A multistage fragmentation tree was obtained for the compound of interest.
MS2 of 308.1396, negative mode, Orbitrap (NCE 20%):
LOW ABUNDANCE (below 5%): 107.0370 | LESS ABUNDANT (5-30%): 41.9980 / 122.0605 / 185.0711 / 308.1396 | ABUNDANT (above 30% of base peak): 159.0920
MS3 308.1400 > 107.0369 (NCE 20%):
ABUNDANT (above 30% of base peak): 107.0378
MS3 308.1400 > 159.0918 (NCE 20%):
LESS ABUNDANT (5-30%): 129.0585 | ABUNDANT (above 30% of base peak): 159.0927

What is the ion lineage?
C18H18N3O2- -(C12H13N2O)-> C6H5NO-
C18H18N3O2- -(C8H7NO2)-> C10H11N2-
- Precursor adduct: [M-H]-
- Which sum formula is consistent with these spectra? C18H19N3O2
- State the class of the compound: Benzene and substituted derivatives
- Title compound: 1-[2-(1H-indol-3-yl)ethyl]-3-(2-methoxyphenyl)urea
- Molecular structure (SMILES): c1(CCNC(=O)Nc2ccccc2OC)c[nH]c2ccccc12
